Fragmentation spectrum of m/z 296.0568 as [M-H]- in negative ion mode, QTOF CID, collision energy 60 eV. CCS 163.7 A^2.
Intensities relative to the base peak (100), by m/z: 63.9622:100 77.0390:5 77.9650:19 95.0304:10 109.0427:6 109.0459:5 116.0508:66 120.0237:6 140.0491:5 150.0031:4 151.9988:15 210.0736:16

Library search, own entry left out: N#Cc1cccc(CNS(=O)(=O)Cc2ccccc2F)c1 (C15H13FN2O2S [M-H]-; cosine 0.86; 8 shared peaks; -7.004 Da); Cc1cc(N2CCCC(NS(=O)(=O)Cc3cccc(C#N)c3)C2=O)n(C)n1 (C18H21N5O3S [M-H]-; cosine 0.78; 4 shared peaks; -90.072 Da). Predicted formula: C14H13F2NO2S. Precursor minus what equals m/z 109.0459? C7H6FNO2S. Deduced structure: c1cc(F)ccc1CNS(=O)(=O)Cc1ccccc1F.
